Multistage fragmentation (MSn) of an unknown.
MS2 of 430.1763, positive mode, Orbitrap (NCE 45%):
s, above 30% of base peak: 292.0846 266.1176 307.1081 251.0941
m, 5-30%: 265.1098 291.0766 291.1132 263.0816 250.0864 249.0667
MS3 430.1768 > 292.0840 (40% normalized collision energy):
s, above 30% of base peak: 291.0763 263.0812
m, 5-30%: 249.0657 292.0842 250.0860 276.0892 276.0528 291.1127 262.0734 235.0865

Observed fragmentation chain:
C25H24N3O4+ -(C8H12NO)-> C17H12N2O3+
Adduct:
[M+H]+
Best-fit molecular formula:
C25H23N3O4
What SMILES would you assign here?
COc1ccc(-c2cc(C(=O)NN=C(C)c3ccc(C)o3)c3ccccc3n2)c(OC)c1
